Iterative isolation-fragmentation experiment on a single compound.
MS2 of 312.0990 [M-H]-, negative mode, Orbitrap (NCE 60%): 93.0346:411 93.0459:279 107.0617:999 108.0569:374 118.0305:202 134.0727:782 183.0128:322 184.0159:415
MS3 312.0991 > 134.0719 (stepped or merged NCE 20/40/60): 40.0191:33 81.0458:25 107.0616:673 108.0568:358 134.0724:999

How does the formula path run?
C16H14N3O4- -(C9H6O4)-> C7H8N3-
1. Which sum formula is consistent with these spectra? C16H15N3O4
2. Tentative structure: Cc1cc(C(=O)N2CCOc3ccccc3C2C(=O)O)ncn1
